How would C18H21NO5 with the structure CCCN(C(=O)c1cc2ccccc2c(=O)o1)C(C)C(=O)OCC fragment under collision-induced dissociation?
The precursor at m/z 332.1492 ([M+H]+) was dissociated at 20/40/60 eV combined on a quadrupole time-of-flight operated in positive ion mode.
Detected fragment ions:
- strong, above 30% of base peak: 258.1132 [C15H16NO3+] 145.0295 [C9H5O2+] 89.0392
- medium, 5-30%: 286.1081 [C16H16NO4+] 202.1231 [C13H16NO+] 160.0766 [C10H10NO+] 117.0345 [C8H5O+]
- weak, below 5%: 332.1487 [C18H22NO5+] 216.0661 [C12H10NO3+] 173.0241 [C10H5O3+] 142.0657
Ion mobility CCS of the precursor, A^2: 176.9
